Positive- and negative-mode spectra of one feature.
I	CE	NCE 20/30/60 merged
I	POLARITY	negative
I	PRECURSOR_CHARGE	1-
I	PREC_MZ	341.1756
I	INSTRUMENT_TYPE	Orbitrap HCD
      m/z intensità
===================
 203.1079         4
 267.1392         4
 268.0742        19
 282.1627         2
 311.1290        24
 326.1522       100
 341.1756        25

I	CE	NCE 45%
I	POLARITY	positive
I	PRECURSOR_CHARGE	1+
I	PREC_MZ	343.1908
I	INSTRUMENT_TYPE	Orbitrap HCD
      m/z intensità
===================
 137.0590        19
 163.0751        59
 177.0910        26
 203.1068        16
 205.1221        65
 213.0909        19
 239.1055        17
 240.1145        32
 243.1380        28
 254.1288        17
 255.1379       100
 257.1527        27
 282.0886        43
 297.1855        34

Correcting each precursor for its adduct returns 342.1829 from 341.1756 as [M-H]-, 342.1835 from 343.1908 as [M+H]+.
Chemical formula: C21H26O4. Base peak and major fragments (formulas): from the [M+H]+ precursor, 297.1855 C20H25O2+, 255.1379 C17H19O2+, 240.1145 C16H16O2+, 205.1221 C13H17O2+, 163.0751 C10H11O2+. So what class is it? Steroids and steroid derivatives. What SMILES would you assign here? COc1c(C(C)C)cc(O)c2c1CCC1C3=C(CCC21C)C(=O)OC3. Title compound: Neotriptophenolide. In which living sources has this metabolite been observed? Tripterygium wilfordii, Tripterygium hypoglaucum.
